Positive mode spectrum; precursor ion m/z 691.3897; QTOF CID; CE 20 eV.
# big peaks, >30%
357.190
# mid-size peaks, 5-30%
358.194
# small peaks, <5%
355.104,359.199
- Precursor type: [2M+Na]+
- Enter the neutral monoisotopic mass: 334.2005
- Which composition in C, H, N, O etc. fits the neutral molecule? C17H26N4O3
